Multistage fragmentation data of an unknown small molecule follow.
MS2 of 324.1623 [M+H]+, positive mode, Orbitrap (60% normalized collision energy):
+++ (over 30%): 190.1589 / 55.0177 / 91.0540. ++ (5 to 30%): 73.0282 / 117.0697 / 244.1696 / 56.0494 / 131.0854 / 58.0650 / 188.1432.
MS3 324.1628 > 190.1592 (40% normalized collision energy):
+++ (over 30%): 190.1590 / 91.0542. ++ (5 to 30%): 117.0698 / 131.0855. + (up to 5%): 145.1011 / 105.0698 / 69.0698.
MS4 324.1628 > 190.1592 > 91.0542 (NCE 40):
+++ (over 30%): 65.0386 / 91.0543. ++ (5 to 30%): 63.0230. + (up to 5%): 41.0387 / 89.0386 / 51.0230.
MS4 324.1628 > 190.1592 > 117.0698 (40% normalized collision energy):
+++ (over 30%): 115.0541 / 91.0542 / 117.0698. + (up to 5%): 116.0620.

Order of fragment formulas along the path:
C17H26NO3S+ -(C4H6O3S)-> C13H20N+ -(C6H13N)-> C7H7+
C17H26NO3S+ -(C4H6O3S)-> C13H20N+ -(C4H11N)-> C9H9+
Formula	C17H25NO3S
Smiles	O=S(C)(=O)CCC(=O)N1CCC(CCc2ccccc2)CC1
